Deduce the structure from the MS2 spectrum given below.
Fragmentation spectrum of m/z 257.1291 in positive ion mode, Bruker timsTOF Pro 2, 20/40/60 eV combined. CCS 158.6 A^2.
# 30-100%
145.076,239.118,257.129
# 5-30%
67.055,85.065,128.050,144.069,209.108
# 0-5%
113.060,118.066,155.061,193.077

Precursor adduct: [M+H]+
Proposed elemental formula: C15H16N2O2
Rings/DBs: 9
Resolved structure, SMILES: n1cccc2cccc(NC(=O)C3CCOCC3)c12
Compound: N-(quinolin-8-yl)oxane-4-carboxamide
